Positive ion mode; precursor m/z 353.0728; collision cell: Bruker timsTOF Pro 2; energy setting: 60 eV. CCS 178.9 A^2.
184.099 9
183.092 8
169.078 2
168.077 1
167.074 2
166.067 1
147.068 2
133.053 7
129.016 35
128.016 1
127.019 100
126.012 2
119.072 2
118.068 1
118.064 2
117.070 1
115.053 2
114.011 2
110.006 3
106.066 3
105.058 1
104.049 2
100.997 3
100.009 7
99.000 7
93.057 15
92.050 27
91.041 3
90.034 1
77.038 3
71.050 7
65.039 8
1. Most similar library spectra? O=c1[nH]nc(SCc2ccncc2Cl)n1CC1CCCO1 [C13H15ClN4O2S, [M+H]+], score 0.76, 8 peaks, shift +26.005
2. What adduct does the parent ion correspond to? [M+H]+
3. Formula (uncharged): C16H17ClN2O3S
4. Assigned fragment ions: 127.019 C9H3O+; 106.066 C7H8N+; 93.057 C6H7N+; 92.050 C6H6N+; 71.050 C4H7O+
5. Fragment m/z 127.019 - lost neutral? C7H15ClN2O2S
6. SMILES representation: c1(Cl)cccc(NS(=O)(=O)c2cccc(NC(=O)CCC)c2)c1
